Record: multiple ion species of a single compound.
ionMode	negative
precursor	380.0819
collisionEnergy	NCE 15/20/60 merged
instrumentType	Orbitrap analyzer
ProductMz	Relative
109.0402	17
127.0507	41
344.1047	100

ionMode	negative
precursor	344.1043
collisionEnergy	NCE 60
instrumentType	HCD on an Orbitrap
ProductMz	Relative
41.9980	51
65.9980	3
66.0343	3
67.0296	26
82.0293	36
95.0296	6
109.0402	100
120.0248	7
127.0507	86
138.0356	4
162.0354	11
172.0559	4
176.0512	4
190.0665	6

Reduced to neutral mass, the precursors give 345.1125 from 380.0819 as [M+Cl]-; 345.1116 from 344.1043 as [M-H]-.
Formula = C17H16FN3O4
Fragments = from the [M+Cl]- precursor, 344.1047 C17H15FN3O4-; 127.0507 C5H7N2O2-; 109.0402 C5H5N2O-
Smiles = O=C1CCC(NC(=O)CCc2ncc(-c3ccc(F)cc3)o2)C(=O)N1
